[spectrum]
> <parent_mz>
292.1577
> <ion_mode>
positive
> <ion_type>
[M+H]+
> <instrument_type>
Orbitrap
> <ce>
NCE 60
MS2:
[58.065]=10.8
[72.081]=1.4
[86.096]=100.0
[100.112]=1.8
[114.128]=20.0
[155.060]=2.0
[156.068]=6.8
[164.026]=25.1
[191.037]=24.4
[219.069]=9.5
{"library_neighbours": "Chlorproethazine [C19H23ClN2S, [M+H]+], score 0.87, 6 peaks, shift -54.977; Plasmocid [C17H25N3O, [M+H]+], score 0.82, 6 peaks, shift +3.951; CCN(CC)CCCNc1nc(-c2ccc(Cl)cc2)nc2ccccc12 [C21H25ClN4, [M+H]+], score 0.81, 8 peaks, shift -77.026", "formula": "C16H22ClN3", "fragments": "219.069 C12H12ClN2+; 191.037 C10H8ClN2+; 164.026 C9H7ClN+; 156.068 C10H8N2+; 114.128 C7H16N+; 86.096 C5H12N+; 58.065 C3H8N+", "name": "AQ-13 free base", "smiles": "CCN(CC)CCCNc1ccnc2cc(Cl)ccc12"}
